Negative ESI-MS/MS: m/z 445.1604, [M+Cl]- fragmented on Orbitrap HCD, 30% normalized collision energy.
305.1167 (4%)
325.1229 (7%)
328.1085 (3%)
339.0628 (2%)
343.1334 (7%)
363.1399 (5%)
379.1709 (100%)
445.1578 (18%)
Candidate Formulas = C22H28F2O5 (+1.3 ppm), C18H36ClN2O2PS (-3.3 ppm), C16H29F2N4O4P (+3.8 ppm), C22H31FO4S (-4.2 ppm); 55 CHNOPSFCl formulas within 5 ppm
Formula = C22H28F2O5
Precursor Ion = C22H28ClF2O5-
Fragments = 379.1709 C21H25F2O4-; 363.1399 C20H21F2O4-
Rdbe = 8
Class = Lipids and lipid-like molecules > Steroids and steroid derivatives > Hydroxysteroids
Smiles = CC1CC2C3CC(F)C4=CC(=O)C=CC4(C)C3(F)C(O)CC2(C)C1(O)C(=O)CO
